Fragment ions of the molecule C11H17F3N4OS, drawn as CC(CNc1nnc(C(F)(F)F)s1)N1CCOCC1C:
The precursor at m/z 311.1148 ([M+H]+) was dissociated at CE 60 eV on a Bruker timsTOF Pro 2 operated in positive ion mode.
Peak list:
major [over 30%]: [210.0313, 183.0207, 181.9996, 170.0004, 152.9736, 142.1233, 111.0164, 91.0103, 84.0807, 73.0102]
moderate [5 to 30%]: [154.9898, 149.9940, 128.1072, 100.0220, 82.0647, 70.0649]
